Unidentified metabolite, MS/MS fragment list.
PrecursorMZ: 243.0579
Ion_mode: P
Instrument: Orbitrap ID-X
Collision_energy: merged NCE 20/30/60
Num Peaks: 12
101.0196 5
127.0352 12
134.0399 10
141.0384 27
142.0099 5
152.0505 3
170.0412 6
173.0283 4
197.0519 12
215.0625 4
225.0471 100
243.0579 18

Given [M+H]+, one obtains M = 243.0579 - 1.0073 = 242.0506 Da.
Candidates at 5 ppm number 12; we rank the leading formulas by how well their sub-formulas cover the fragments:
C10H8F2N2O3 +1.3 ppm, 100%
C11H12FO3P -0.8 ppm, 55%
C12H12ClFO2 -1.5 ppm, 53%
C8H10F4N2S +2.2 ppm, 24%
C11H12FO3P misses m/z 141.0384; C10H8F2N2O3 gets it as C7H5F2N+.
Scoring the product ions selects C10H8F2N2O3 (mass error +1.3 ppm, RDBE 7).
Fragment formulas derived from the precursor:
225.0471 C10H7F2N2O2+, loss of water (H2O)
215.0625 C9H9F2N2O2+, loss of carbon monoxide (CO)
197.0519 C9H7F2N2O+, loss of formic acid (or H2O + CO) (CH2O2)
173.0283 C7H5F2NO2+, loss of C3H4NO
170.0412 C8H6F2NO+, loss of C2H3NO2
152.0505 C8H7FNO+, loss of C2H2FNO2
142.0099 C6H2F2NO+, loss of C4H7NO2
141.0384 C7H5F2N+, loss of C3H4NO3
134.0399 C8H5FN+, loss of C2H4FNO3
Fragment-to-structure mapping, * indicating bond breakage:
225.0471 *C(=O)c1cc(N2CCNC2=O)c(F)cc1F
215.0625 *NCCN(*)c1cc(C(=O)O)c(F)cc1F
197.0519 *c1cc(N2CCNC2=O)c(F)cc1F
173.0283 *N(*)c1cc(C(=O)O)c(F)cc1F
Thus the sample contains 2,4-difluoro-5-(2-oxoimidazolidin-1-yl)benzoic acid (C10H8F2N2O3), drawn as O=C(O)c1cc(N2CCNC2=O)c(F)cc1F.
